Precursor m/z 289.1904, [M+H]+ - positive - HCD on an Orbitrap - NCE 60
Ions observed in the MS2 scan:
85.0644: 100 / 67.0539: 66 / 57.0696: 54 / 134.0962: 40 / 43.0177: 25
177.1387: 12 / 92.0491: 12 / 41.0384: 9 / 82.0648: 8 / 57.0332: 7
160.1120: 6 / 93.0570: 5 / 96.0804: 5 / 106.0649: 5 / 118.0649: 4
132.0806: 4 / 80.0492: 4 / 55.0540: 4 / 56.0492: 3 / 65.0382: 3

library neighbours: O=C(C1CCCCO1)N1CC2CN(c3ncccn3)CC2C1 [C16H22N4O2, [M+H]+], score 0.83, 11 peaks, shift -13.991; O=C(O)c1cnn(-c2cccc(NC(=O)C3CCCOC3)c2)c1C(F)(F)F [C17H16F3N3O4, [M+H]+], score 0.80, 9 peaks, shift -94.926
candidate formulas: C12H25ClN6 (+0.7 ppm), C7H22F2N8O2 (-0.9 ppm), C17H24N2O2 (-2.3 ppm), C10H21FN8O (+3.1 ppm), C10H24N8S (-4.7 ppm); 6 CHNOPSFCl formulas within 5 ppm
formula: C17H24N2O2
fragments: 85.0644 C5H9O+, 67.0539 C5H7+, 57.0696 C4H9+
groups: amide; pyridine; piperidine
smiles: O=C(C1CCCCO1)N1CCC(Cc2cccnc2)CC1
